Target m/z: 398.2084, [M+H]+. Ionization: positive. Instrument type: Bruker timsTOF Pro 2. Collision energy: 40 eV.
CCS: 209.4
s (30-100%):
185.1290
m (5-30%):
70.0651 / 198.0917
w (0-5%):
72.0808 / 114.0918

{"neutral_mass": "397.2002", "precursor_ion": "C22H28N3O4+", "fragments": "198.0917 C13H12NO+; 185.1290 C9H17N2O2+; 70.0651 C4H8N+", "formula": "C22H27N3O4", "rdbe": "11", "groups": "amide, tertiary amine, benzene ring, morpholine", "smiles": "c1cc(Oc2ccccc2)ccc1NC(=O)C(C)N(C)CC(=O)N1CCOCC1", "name": "2-{methyl[2-(morpholin-4-yl)-2-oxoethyl]amino}-N-(4-phenoxyphenyl)propanamide"}
